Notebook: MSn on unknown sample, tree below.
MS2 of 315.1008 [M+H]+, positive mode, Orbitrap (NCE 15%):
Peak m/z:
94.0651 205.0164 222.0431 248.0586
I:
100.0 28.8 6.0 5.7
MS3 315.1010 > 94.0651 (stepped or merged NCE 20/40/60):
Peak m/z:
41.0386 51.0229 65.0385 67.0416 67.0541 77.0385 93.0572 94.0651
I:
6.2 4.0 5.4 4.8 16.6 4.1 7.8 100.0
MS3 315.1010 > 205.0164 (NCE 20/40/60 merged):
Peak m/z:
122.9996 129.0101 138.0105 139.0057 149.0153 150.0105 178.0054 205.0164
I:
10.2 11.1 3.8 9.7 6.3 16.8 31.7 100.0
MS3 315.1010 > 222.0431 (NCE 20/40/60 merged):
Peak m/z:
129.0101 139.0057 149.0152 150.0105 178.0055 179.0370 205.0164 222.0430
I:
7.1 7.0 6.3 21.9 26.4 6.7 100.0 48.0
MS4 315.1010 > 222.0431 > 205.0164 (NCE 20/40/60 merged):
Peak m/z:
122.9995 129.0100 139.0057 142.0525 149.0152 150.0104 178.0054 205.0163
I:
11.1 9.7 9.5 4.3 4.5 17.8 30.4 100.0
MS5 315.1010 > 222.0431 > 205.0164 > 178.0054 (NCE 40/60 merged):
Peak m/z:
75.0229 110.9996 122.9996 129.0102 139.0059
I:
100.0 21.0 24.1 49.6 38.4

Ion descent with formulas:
C16H16ClN4O+ -(C10H8ClN3O)-> C6H8N+
C16H16ClN4O+ -(C6H10N2)-> C10H6ClN2O+
C16H16ClN4O+ -(C6H7N)-> C10H9ClN3O+ -(H3N)-> C10H6ClN2O+ -(CHN)-> C9H5ClNO+
What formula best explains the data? C16H15ClN4O. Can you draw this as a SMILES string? n1cc(C(=O)NC(C)c2ccc[nH]2)c(-c2cccc(Cl)c2)[nH]1.
